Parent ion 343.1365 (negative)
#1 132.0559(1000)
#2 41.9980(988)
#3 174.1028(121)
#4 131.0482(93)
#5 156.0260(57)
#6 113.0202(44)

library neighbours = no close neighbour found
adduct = [M-H]-
neutral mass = 344.1449
candidate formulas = C10H22F2N6O3S (-1.3 ppm), C18H18F2N4O (-3.2 ppm), C12H23ClF2N4O3 (+3.2 ppm), C12H26ClFN4O2S (-3.3 ppm); 33 CHNOPSFCl formulas within 5 ppm
formula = C18H18F2N4O
diagnostic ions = 41.9980 = cyanate
groups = amide; benzene ring; pyridine; imidazole; aryl fluoride
smiles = C(=O)(NCCc1nc2cccnc2n1CCC)c1cc(F)cc(F)c1
name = 3,5-DIFLUORO-N-(2-{3-PROPYL-3H-IMIDAZO[4,5-B]PYRIDIN-2-YL}ETHYL)BENZAMIDE
instrument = Orbitrap ID-X
collision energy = NCE 60
